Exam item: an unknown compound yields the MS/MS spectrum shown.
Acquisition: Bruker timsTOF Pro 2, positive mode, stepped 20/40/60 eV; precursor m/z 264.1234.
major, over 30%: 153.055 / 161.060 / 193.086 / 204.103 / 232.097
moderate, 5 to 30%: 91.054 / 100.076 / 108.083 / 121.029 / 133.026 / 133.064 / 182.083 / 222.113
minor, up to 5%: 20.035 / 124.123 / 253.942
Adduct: [M+H-H2O]+. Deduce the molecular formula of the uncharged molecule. C14H19NO5. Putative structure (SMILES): COC(=O)c1cc(CN(C)C(=O)C2(CO)CC2)oc1C.
